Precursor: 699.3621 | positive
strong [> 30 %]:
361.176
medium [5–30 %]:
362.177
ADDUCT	[2M+Na]+
NEUTRAL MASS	338.1855
FORMULA	C18H22N6O
FRAGMENTS	361.176 C18H22N6NaO+
INSTRUMENT	Bruker timsTOF Pro 2
COLLISION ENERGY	20/40/60 eV combined
CCS	256.1
